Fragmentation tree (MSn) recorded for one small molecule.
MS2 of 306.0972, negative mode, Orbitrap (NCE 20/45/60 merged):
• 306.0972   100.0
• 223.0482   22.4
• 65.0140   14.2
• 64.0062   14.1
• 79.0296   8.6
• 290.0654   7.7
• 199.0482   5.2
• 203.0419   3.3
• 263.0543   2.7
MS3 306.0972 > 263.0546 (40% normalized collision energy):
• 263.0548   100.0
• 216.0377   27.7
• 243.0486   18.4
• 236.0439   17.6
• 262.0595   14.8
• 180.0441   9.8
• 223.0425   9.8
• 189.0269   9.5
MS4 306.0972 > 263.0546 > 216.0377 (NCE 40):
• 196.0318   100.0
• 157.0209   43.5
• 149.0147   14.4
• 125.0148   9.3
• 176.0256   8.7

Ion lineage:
C14H11F3N5- -(C2H5N)-> C12H6F3N4- -(CH2FN)-> C11H4F2N3-
What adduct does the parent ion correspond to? [M-H]-. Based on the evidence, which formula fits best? C14H12F3N5. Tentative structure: c1cc(CC(F)(F)F)cc(Nc2ncnc3c2cnn3C)c1.
